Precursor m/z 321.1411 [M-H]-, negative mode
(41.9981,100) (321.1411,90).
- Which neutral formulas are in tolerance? C7H18F4N8O2 (-1.6 ppm), C12H23FN4O3S (+2.8 ppm), C17H20F2N2O2 (-2.8 ppm); 20 CHNOPSFCl formulas within 5 ppm
- Which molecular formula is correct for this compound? C17H20F2N2O2
- Assign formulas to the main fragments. 41.9981 CNO-
- Assigned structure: C(N)(=O)c1cccc2c1CCCN2C(=O)C1CCC(F)(F)CC1
- Instrument: Orbitrap ID-X
- Collision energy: stepped or merged NCE 20/30/60
